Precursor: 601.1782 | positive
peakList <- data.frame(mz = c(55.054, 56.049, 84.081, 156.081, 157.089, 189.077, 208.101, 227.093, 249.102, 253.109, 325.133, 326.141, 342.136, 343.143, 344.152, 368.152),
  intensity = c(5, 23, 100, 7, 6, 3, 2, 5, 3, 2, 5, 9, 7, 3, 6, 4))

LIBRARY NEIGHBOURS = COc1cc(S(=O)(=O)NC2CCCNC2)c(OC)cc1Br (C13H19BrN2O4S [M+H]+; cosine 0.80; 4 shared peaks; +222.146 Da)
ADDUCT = [M+H]+
NEUTRAL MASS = 600.1710
CANDIDATE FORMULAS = C31H29ClN6O3S (-0.2 ppm), C37H24N6OS (-3.8 ppm), C18H36N2O18S (+4.2 ppm), C17H38Cl2N8O7S2 (+4.5 ppm); 443 CHNOPSFCl formulas within 5 ppm
FORMULA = C31H29ClN6O3S
PRECURSOR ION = C31H30ClN6O3S+
CLASS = Diazines / Pyrimidines and pyrimidine derivatives
SMILES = Cc1ccc2c(NS(=O)(=O)c3ccccc3Cl)cccc2c1Oc1ncccc1-c1ccnc(NC2CCCNC2)n1
NAME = Kira8
INSTRUMENT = Orbitrap ID-X
COLLISION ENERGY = 60% (normalized)
